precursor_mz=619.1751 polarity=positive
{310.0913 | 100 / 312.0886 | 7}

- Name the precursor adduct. [2M+H]+
- Which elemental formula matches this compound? C15H16FNO3S
- Annotate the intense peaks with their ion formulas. 310.0913 C15H17FNO3S+
- Instrument: Bruker timsTOF Pro 2
- CE: 20 eV
- CCS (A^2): 229.1
